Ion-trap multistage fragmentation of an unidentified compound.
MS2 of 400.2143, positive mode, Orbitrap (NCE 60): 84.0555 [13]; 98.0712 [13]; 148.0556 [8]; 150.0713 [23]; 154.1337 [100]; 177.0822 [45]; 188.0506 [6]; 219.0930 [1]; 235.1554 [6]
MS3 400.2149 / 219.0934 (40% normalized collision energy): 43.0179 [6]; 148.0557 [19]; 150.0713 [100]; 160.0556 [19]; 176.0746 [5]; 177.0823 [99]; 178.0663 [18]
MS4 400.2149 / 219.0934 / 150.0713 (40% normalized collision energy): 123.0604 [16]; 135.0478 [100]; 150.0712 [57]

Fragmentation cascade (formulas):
C21H27FN5O2+, minus C9H15N3O gives C12H12FN2O+, minus C3H3NO gives C9H9FN+
Adduct: [M+H]+
Formula: C21H26FN5O2
Smiles: CC(=O)NC(Cc1c[nH]c2cc(F)ccc12)C(=O)Nc1cc(CC(C)(C)C)[nH]n1
Name: N-[3-(2,2-dimethylpropyl)-1H-pyrazol-5-yl]-2-acetamido-3-(6-fluoro-1H-indol-3-yl)propanamide
